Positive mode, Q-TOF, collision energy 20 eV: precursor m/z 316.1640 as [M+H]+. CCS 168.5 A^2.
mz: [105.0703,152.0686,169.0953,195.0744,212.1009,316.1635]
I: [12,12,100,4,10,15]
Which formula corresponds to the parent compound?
C15H20F3N3O
Precursor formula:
C15H21F3N3O+
Best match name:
1-(1-phenylethyl)-3-[1-(2,2,2-trifluoroethyl)pyrrolidin-3-yl]urea
Suggested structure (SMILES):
CC(NC(=O)NC1CCN(CC(F)(F)F)C1)c1ccccc1
